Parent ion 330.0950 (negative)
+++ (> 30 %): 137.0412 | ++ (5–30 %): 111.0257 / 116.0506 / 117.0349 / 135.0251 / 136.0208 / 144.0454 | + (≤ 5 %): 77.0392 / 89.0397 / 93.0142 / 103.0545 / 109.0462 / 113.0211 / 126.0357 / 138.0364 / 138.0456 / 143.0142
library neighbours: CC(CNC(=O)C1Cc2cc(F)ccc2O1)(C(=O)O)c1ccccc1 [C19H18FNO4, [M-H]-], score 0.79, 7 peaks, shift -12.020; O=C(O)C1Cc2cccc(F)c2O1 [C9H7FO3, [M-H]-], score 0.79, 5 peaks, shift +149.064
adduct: [M-H]-
candidate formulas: C18H15F2NO3 (+0.8 ppm), C10H14FN7O5 (-5.3 ppm), C12H26ClNO3S2 (-6.0 ppm); 64 CHNOPSFCl formulas within 10 ppm
formula: C18H15F2NO3
precursor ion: C18H14F2NO3-
smiles: O=C(O)CC(NC(=O)C1Cc2ccccc21)c1ccc(F)cc1F
instrument: Bruker timsTOF Pro 2
collision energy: 60 eV
ccs: 177.9
